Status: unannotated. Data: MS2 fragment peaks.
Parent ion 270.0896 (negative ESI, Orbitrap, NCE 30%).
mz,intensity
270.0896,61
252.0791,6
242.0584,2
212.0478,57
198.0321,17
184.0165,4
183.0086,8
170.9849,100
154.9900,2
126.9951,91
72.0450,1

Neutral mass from [M-H]-: 270.0896 + 1.0073 = 271.0969 Da.
12 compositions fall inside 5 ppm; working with C13H18ClNO3 (-2.4 ppm; RDBE 5).
Identify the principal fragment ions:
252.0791 C13H15ClNO2-, loss of water (H2O)
212.0478 C10H11ClNO2-, loss of C3H6O
198.0321 C9H9ClNO2-, loss of C4H8O
184.0165 C8H7ClNO2-, loss of C5H10O
126.9951 C6H4ClO-, loss of C7H13NO2
Observed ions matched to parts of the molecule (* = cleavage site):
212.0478 *CN(CC)C(=O)c1cc(Cl)ccc1O
198.0321 *N(CC)C(=O)c1cc(Cl)ccc1O
126.9951 *c1cc(Cl)ccc1O
Best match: CCN(CC(C)(C)O)C(=O)c1cc(Cl)ccc1O [C13H18ClNO3]
